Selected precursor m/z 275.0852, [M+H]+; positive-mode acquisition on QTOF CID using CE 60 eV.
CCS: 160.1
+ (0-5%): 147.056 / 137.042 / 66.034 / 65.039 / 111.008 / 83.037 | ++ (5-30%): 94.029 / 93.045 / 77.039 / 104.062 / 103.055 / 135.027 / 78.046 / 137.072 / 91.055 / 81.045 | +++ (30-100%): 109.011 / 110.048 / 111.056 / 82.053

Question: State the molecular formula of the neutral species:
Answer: C14H14N2O2S
Question: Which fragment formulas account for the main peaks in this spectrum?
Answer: 111.056 C5H7N2O+, 110.048 C5H6N2O+, 109.011 C6H5S+
Question: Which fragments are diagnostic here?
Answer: 77.039 = phenyl
Question: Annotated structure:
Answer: c1ccc(SC(C)C(=O)Nc2ncccc2O)cc1
